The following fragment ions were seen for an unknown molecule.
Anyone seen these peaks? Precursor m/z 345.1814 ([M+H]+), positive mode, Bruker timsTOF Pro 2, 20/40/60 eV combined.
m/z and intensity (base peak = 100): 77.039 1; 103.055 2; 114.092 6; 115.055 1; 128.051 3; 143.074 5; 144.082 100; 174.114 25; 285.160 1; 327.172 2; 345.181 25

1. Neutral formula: C19H24N2O4
2. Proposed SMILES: C(=O)(Cc1cn(C)c2ccccc12)N(CCC(=O)O)CC1CCCO1
3. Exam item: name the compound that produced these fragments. 3-[2-(1-methyl-1H-indol-3-yl)-N-[(oxolan-2-yl)methyl]acetamido]propanoic acid
